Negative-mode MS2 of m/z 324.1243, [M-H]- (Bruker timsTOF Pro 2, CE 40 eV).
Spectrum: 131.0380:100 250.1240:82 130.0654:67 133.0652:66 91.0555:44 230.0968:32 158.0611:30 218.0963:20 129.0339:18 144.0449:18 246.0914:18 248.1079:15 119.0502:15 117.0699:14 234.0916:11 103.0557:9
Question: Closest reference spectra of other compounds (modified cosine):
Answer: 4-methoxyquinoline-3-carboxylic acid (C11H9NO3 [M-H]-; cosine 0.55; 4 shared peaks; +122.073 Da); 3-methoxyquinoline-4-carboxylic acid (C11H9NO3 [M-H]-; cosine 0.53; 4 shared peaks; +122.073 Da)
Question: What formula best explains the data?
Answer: C19H19NO4
Question: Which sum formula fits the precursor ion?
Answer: C19H18NO4-
Question: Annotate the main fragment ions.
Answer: 250.1240 C17H16NO-, 230.0968 C17H12N-, 218.0963 C16H12N-, 158.0611 C10H8NO-, 133.0652 C9H9O-, 131.0380 C8H5NO-, 130.0654 C9H8N-, 91.0555 C7H7-
Question: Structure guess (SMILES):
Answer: COCc1ccccc1C(=O)N1CCc2c(cccc2C(=O)O)C1
Question: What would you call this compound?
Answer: 2-[2-(methoxymethyl)benzoyl]-1,2,3,4-tetrahydroisoquinoline-5-carboxylic acid
